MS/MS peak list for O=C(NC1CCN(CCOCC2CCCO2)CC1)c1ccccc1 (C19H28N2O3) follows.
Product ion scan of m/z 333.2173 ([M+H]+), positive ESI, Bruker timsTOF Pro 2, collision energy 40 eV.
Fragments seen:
<peaks>
#1 105.034: 1.00 (C7H5O+)
#2 188.108: 0.70 (C12H14NO+)
#3 231.150: 0.68 (C14H19N2O+)
#4 212.166: 0.50 (C12H22NO2+)
#5 112.113: 0.25 (C7H14N+)
#6 174.092: 0.25 (C11H12NO+)
#7 110.097: 0.21 (C7H12N+)
#8 160.076: 0.12 (C10H10NO+)
</peaks>
